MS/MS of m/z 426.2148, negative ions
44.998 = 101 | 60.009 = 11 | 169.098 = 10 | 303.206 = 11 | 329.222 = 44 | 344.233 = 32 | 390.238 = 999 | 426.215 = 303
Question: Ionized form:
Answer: [M+Cl]-
Question: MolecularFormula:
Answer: C21H33N3O4
Question: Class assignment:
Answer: Organic acids and derivatives > Peptidomimetics > Hybrid peptides
Question: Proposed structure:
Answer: CNC(=O)C(NC(=O)C(CCCc1ccccc1)C(C)N(O)C=O)C(C)(C)C
Question: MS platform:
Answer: Orbitrap ID-X
Question: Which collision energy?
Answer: 15% (normalized)
